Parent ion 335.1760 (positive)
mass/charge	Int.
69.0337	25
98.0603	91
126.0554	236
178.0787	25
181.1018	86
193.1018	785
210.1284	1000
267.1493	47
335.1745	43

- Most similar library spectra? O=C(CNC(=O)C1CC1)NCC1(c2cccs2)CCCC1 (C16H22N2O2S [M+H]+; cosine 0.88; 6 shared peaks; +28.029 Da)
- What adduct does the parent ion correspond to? [M+H]+
- What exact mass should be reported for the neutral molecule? 334.1681
- Which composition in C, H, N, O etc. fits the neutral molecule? C21H22N2O2
- Structure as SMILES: O=C(NCC(=O)N1CC=C(c2cccc3ccccc23)CC1)C1CC1
- Instrument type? Bruker timsTOF Pro 2
- Which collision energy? 20 eV
- CCS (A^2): 189.7
